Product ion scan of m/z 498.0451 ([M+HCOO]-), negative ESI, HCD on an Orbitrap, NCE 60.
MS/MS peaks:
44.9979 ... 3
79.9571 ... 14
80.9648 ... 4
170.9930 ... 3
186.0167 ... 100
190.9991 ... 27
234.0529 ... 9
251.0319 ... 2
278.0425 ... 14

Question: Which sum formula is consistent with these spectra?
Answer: C18H13F6NO4S
Question: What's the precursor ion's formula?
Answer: C19H14F6NO6S-
Question: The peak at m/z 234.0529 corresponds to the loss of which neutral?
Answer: C6H7F3O6S
Question: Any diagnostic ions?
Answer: 79.9571 = SO3 radical anion
Question: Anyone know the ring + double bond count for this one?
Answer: 10
Question: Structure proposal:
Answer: c1cc(Oc2cccc(OS(=O)(=O)CCCC(F)(F)F)c2)c(C#N)c(C(F)(F)F)c1
Question: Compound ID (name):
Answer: BAY 59-3074
